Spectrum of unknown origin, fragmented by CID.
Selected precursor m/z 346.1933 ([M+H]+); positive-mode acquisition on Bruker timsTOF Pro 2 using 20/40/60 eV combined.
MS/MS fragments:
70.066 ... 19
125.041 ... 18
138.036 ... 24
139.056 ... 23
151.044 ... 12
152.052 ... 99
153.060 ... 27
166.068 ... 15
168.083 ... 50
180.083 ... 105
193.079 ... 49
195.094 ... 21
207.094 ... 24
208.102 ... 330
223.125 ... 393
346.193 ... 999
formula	C19H24FN3O2
smiles	COc1cc(F)ccc1N1CCN(Cc2noc3c2CCCC3)CC1
